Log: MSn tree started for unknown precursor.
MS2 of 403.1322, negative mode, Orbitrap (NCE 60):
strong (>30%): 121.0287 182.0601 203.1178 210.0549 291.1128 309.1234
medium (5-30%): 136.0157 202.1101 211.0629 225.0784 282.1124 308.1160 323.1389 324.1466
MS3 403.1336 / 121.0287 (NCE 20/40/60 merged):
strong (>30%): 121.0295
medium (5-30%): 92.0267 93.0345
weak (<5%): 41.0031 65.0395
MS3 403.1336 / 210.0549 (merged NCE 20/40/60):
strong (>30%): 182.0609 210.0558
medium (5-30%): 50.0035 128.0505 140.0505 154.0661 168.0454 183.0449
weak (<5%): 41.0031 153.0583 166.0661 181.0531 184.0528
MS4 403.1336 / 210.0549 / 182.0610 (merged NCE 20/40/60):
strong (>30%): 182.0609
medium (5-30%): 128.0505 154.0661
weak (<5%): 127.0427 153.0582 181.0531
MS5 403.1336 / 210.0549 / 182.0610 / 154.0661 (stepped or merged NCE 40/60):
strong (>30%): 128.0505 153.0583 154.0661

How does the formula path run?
C20H23N2O5S-, minus C13H18N2O3S gives C7H5O2-
- Anyone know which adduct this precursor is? [M-H]-
- Give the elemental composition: C20H24N2O5S
- Identify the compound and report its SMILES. c1c(OC)ccc(S(=O)(=O)Nc2ccc(C)c(N3CCCCC3=O)c2)c1OC
